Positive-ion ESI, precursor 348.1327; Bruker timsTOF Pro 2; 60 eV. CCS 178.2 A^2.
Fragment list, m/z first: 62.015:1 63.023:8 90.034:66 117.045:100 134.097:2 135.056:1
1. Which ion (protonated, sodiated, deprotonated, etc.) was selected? [M+H]+
2. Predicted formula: C18H16F3N3O
3. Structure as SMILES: Cc1c(C)cccc1N(CC(F)(F)F)C(=O)c1ccc(C#N)c(C)n1
